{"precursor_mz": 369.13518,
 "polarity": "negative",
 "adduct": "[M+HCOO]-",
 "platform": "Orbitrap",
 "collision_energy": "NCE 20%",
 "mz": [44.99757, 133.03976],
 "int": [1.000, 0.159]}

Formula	C13H20N6O2S
Precursor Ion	C14H21N6O4S-
Rdbe	7
